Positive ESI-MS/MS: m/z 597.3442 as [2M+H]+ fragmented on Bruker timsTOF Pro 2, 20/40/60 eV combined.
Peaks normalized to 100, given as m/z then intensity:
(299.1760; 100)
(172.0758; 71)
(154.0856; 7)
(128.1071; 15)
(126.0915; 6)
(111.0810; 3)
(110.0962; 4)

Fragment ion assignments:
299.1760 C18H23N2O2+, 172.0758 C11H10NO+, 128.1071 C7H14NO+
Molecular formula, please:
C18H22N2O2
Calc. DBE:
9
What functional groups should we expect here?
amide; benzene ring; indole; piperidine
Which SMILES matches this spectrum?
Cc1ccc2[nH]c(C(=O)N3CCCC4OCCC43)cc2c1C
